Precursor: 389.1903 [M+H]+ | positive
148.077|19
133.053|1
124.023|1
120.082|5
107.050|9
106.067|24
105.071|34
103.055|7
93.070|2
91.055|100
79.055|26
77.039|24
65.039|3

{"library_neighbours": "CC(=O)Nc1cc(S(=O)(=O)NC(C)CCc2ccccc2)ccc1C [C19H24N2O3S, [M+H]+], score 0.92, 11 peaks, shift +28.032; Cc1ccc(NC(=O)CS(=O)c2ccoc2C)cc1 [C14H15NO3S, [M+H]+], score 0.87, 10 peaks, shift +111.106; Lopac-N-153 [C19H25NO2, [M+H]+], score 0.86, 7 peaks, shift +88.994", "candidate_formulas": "C21H28N2O3S (+2.5 ppm), C18H32ClF3OS (+4.1 ppm), C19H27F3N2OS (+8.8 ppm); 94 CHNOPSFCl formulas within 10 ppm", "formula": "C21H28N2O3S", "fragments": "106.067 C4H12NS+, 105.071 C8H9+, 91.055 C7H7+, 79.055 C6H7+, 77.039 C6H5+", "smiles": "CC(=O)Nc1cc(S(=O)(=O)NCC(Cc2ccccc2)C(C)C)ccc1C", "instrument": "Bruker timsTOF Pro 2", "collision_energy": "60 eV", "ccs": "188.2"}
